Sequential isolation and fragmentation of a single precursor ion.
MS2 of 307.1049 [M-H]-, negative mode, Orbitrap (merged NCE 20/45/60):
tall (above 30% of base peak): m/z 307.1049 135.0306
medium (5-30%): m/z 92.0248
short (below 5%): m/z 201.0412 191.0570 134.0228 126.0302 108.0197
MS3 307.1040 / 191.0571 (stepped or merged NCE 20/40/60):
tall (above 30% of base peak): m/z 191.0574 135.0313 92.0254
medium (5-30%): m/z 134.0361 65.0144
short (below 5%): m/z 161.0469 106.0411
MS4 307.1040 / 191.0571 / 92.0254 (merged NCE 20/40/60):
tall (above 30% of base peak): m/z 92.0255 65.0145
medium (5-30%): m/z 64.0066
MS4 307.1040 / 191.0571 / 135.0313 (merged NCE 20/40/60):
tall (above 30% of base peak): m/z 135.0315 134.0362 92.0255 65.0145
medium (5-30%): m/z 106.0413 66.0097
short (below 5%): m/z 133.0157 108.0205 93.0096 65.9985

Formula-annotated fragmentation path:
C13H15N4O5-, minus C5H8O3 gives C8H7N4O2-, minus C3H4O gives C5H3N4O-
Q: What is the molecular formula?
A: C13H16N4O5
Q: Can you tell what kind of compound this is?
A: Purine nucleosides
Q: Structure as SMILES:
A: CC1(C)OC2C(CO)OC(n3cnc4c(=O)nc[nH]c43)C2O1
Q: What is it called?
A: 2',3'-O-Isopropylideneinosine
